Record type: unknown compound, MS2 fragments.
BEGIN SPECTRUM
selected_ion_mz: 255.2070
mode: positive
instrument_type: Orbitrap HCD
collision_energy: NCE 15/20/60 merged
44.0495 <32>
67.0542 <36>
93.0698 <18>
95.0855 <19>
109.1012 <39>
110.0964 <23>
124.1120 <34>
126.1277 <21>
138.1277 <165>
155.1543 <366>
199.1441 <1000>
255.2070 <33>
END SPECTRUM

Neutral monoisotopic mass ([M+H]+): 255.2070 - 1.0073 = 254.1997 Da
A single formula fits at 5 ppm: C14H26N2O2 (+1.2 ppm; RDBE 3).
Peak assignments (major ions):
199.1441 C10H19N2O2+, loss of butene (C4H8)
155.1543 C9H19N2+, loss of a Boc group, as isobutene + CO2 (C5H8O2)
138.1277 C9H16N+, loss of C5H11NO2
124.1120 C8H14N+, loss of C6H13NO2
109.1012 C8H13+, loss of C6H14N2O2
67.0542 C5H7+, loss of C9H20N2O2
44.0495 C2H6N+, loss of C12H21NO2
The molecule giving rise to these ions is CC(C)(C)OC(=O)N1CCC2(CCCNC2)CC1 (C14H26N2O2).
